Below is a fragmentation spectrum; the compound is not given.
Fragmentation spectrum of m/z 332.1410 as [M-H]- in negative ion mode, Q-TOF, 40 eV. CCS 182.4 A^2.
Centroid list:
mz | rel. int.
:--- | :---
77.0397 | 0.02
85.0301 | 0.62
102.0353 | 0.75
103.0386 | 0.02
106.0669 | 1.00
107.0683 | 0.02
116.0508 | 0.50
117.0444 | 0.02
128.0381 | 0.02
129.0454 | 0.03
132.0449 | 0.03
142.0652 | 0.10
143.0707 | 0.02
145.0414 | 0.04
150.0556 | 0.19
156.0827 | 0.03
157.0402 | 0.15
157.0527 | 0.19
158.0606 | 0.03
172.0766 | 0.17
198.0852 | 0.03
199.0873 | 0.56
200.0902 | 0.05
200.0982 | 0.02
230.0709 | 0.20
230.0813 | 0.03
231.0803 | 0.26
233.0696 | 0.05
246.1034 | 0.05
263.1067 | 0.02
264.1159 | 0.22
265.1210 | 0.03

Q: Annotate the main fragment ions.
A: 199.0873 C12H11N2O-, 106.0669 C7H8N-, 102.0353 C7H4N-
Q: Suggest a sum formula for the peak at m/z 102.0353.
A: C7H4N-
Q: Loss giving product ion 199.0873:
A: C8H7NO
Q: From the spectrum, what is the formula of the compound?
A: C20H19N3O2
Q: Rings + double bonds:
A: 13
Q: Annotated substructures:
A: amide, nitrile, benzene ring
Q: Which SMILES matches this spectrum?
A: CN(C(=O)C1CC1)c1ccccc1C(=O)NCc1ccc(C#N)cc1
